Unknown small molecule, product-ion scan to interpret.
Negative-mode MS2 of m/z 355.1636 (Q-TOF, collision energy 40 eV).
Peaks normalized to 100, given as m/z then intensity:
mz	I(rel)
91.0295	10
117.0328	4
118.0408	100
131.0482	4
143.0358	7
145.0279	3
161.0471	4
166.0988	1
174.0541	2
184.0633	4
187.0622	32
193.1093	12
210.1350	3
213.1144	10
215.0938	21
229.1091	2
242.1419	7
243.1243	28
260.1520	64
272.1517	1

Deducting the [M-H]- adduct from the precursor gives 355.1636 + 1.0073 = 356.1709 Da.
Exam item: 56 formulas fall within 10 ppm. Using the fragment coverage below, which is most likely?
C16H20N8O2 -0.1 ppm, 100%
C18H23F3N2O2 -0.8 ppm, 99%
C13H21FN8O3 -3.3 ppm, 99%
best_formula=C16H20N8O2 ppm_error=-0.1 rdbe=11
Candidate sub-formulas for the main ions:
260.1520 C13H18N5O-, loss of C3HN3O
243.1243 C13H15N4O-, loss of C3H4N4O
215.0938 C11H11N4O-, loss of C5H8N4O
213.1144 C12H13N4-, loss of C4H6N4O2
193.1093 C9H13N4O-, loss of C7H6N4O
187.0622 C9H7N4O-, loss of C7H12N4O
118.0408 C6H4N3-, loss of C10H15N5O2
Annotation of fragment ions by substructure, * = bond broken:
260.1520 *NCC(NC(=O)c1cnc2cccnn12)C(C)(C)C
243.1243 *CC(NC(=O)c1cnc2cccnn12)C(C)(C)C
193.1093 *C(CNC(=O)c1c[nH]nn1)C(C)(C)C
187.0622 *CC(*)NC(=O)c1cnc2cccnn12
Spectrum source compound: n1cccc2ncc(C(=O)NC(CNC(=O)c3c[nH]nn3)C(C)(C)C)n12, C16H20N8O2.
